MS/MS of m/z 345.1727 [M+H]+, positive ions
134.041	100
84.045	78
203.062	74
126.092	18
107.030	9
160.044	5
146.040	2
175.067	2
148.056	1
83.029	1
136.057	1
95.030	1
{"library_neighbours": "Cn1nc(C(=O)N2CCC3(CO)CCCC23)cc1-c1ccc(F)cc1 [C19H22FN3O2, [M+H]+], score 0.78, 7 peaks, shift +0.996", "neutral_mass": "344.1649", "formula": "C18H21FN4O2", "smiles": "CC(C)N1CC(NC(=O)c2cc(-c3ccc(F)cc3)n(C)n2)CC1=O", "name": "5-(4-fluorophenyl)-1-methyl-N-[5-oxo-1-(propan-2-yl)pyrrolidin-3-yl]-1H-pyrazole-3-carboxamide", "instrument": "Bruker timsTOF Pro 2", "collision_energy": "60 eV", "ccs": "189.7"}
